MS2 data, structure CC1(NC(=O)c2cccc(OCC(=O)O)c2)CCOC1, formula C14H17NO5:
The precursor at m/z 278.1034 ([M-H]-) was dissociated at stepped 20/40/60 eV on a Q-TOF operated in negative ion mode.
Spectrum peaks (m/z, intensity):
peaks:
  - [93.034, 0.094, "C6H5O-"]
  - [118.030, 0.022, "C7H4NO-"]
  - [136.039, 0.034, "C7H6NO2-"]
  - [190.088, 0.037, "C11H12NO2-"]
  - [192.067, 0.022, "C10H10NO3-"]
  - [220.098, 1.000, "C12H14NO3-"]
  - [234.114, 0.052, "C13H16NO3-"]
  - [278.104, 0.123, "C14H16NO5-"]
Ion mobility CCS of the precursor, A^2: 173.1
